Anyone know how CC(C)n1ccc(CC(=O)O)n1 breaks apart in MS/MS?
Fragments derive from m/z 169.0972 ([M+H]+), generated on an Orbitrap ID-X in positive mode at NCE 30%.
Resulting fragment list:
123.0914 999 C7H11N2+
81.0444 892 C4H5N2+
99.0550 61 C4H7N2O+
127.0499 61 C5H7N2O2+
43.0541 32 C3H7+
41.0385 20 C3H5+
